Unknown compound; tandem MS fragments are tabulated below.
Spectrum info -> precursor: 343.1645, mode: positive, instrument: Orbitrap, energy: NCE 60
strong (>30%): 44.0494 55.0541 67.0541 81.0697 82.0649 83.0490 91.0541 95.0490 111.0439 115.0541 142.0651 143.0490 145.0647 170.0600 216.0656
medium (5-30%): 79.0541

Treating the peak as [M+H]+ leaves a neutral of 343.1645 - 1.0073 = 342.1572 Da.
27 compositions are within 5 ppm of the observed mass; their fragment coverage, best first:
C19H22N2O4 -2.1 ppm, 100%
C12H22N8O2S -4.1 ppm, 93%
C17H24F2N2OS -1.5 ppm, 86%
C13H23N6O3P +0.9 ppm, 83%
C19H22N2O4 is favoured by the fragmentation data (-2.1 ppm; RDBE 10).
Peak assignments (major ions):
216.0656 C12H10NO3+, loss of C7H13NO
170.0600 C11H8NO+, loss of C8H15NO3
142.0651 C10H8N+, loss of C9H15NO4
111.0439 C6H7O2+, loss of C13H16N2O2
83.0490 C5H7O+, loss of C14H16N2O3
82.0649 C5H8N+, loss of C14H15NO4
81.0697 C6H9+, loss of C13H14N2O4
55.0541 C4H7+, loss of C15H16N2O4
44.0494 C2H6N+, loss of C17H17NO4
Pieces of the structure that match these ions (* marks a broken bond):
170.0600 *c1noc2c1CCc1ccccc1-2
83.0490 *C1(*)CCOCC1
Pretty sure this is N-[4-(2-hydroxyethyl)oxan-4-yl]-4H,5H-naphtho[2,1-d][1,2]oxazole-3-carboxamide, C19H22N2O4, SMILES O=C(NC1(CCO)CCOCC1)c1noc2c1CCc1ccccc1-2.
